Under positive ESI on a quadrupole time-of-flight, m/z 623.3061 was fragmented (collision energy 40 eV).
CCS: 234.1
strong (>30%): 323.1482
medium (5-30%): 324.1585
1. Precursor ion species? [2M+Na]+
2. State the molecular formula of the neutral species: C16H20N4O2
3. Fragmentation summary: 323.1482 C16H20N4NaO2+
